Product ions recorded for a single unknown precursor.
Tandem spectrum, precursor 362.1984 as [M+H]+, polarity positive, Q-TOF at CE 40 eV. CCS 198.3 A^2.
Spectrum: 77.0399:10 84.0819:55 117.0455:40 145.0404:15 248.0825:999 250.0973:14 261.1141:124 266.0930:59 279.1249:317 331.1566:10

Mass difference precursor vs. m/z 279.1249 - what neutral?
C5H9N
Hallmark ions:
84.0819 = tetrahydropyridinium (piperidine type)
What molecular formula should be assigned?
C21H23N5O
Double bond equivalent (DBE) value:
13
Which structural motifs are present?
amide, secondary amine, benzene ring, piperidine
What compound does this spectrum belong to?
N-methyl-1,5-diphenyl-N-(piperidin-4-yl)-1H-1,2,4-triazole-3-carboxamide
Proposed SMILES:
CN(C(=O)c1nc(-c2ccccc2)n(-c2ccccc2)n1)C1CCNCC1
